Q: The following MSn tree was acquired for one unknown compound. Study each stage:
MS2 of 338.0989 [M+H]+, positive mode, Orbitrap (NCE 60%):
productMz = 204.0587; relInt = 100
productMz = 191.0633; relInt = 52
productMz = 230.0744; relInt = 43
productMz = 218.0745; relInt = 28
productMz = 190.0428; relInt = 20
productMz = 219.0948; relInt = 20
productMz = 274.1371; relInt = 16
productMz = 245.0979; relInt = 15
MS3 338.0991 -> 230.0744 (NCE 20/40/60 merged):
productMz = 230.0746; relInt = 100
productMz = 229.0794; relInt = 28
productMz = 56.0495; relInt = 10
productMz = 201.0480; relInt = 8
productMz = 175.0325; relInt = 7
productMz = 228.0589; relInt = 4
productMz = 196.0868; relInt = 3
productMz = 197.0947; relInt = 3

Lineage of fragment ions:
C15H20N3O2S2+ -(C3H8O2S)-> C12H12N3S+
1. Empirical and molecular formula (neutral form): C15H19N3O2S2
2. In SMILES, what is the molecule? CC1(C)CN(c2ncnc3sc4c(c23)CCC4)CCS1(=O)=O
